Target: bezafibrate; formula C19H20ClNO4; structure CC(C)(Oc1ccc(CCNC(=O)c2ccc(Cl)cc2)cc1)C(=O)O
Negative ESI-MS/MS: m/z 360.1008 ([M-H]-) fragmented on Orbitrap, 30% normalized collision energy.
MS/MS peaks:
> 30 %	274.0632 [C15H13ClNO2-]
5–30 %	85.0289 [C4H5O2-] 154.0057 296.1086
